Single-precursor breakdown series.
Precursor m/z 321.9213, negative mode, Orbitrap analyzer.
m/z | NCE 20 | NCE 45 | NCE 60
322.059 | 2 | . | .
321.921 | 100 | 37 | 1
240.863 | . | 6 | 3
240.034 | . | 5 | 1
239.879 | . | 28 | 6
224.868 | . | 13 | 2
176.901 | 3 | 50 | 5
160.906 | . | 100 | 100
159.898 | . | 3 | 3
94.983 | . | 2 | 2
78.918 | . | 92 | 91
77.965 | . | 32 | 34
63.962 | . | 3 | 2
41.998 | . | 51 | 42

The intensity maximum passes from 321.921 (C9H9BrNO3S2-) at low energy to 160.906 (C4H2BrS-) at high energy.
Which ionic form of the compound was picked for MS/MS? [M-H]-
Peak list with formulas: 239.879 C4H3BrNO2S2-; 224.868 C4H2BrO2S2-; 160.906 C4H2BrS-; 78.918 Br-; 77.965 NO2S-; 41.998 CNO-
Neutral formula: C9H10BrNO3S2
Please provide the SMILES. CC1(C(=O)NS(=O)(=O)c2cc(Br)cs2)CC1
